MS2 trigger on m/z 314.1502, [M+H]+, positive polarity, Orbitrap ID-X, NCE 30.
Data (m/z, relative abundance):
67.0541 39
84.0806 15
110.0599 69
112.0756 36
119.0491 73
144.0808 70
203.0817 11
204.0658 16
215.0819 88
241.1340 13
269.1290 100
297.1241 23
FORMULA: C17H19N3O3
GROUPS: amide; benzene ring; piperidine
SMILES: Cc1ccc(-c2cc(C(=O)N3CCC(C(N)=O)CC3)no2)cc1
